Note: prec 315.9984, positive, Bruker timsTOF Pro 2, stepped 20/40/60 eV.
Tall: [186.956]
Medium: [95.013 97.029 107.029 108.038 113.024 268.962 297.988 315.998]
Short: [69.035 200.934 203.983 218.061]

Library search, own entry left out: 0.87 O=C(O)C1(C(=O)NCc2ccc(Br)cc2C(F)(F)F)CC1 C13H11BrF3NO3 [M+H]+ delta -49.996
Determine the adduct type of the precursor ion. [M+H]+
Formula: C12H11BrFNO3
Note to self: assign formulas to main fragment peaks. 297.988 C12H10BrFNO2+, 186.956 C7H5BrF+, 108.038 C7H5F+
Loss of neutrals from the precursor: H2O (water) to 297.988
Propose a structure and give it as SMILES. O=C(O)C1(C(=O)NCc2cc(F)ccc2Br)CC1
